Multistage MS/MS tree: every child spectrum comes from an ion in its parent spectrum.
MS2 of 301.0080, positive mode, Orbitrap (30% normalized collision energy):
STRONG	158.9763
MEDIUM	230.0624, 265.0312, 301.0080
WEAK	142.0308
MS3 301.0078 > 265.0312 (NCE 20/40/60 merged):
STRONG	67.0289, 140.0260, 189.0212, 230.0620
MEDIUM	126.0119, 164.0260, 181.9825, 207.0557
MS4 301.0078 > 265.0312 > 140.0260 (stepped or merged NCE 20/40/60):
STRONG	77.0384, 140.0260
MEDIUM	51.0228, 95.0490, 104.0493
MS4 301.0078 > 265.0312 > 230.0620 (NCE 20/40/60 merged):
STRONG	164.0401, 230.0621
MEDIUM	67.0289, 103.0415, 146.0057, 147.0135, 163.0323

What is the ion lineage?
C11H11Cl2N4S+ -(ClH)-> C11H10ClN4S+ -(Cl)-> C11H10N4S+
Name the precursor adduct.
[M+H]+
Best-fit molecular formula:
C11H10Cl2N4S
Best-matching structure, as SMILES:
Nc1cc(N)nc(SCc2ccc(Cl)c(Cl)c2)n1
